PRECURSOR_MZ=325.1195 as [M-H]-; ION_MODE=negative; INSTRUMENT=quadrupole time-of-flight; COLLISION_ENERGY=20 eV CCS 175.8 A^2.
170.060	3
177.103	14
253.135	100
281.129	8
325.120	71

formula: C18H18N2O4
fragments: 281.129 C17H17N2O2-; 253.135 C16H17N2O-; 177.103 C10H13N2O-
smiles: O=C(O)C1CCCCN1C(=O)c1cc(Oc2ccccc2)ccn1
